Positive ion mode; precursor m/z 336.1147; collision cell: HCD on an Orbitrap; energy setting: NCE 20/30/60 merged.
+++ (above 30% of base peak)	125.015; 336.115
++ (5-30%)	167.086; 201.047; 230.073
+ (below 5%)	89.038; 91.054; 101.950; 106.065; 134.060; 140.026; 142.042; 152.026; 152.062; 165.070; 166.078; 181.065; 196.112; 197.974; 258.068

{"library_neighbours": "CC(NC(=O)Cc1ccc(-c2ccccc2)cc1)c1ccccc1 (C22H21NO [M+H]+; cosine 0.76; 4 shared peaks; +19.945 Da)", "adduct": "[M+H]+", "formula": "C21H18ClNO", "fragments": "230.073 C14H13ClN+; 167.086 C13H11+; 125.015 C7H6Cl+", "smiles": "c1(Cl)ccccc1CNC(=O)C(c1ccccc1)c1ccccc1"}
